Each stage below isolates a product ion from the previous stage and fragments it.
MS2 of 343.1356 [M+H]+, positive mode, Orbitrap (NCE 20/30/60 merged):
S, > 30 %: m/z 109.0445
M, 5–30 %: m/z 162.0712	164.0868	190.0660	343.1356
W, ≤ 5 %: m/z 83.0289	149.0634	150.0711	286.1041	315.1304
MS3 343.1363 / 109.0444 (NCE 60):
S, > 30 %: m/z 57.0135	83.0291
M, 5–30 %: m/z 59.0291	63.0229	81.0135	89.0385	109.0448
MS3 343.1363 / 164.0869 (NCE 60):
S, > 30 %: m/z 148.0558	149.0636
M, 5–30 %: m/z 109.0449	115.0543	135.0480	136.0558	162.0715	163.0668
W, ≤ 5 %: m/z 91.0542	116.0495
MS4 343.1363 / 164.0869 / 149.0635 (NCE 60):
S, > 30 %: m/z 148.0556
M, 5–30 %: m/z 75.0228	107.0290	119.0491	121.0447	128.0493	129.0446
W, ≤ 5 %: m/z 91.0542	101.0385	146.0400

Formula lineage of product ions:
C18H17F2N4O+, minus C11H11FN4O gives C7H6F+
Elemental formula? C18H16F2N4O. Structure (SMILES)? Cc1ccc(F)cc1-n1nnc(C(=O)NCc2ccccc2F)c1C.
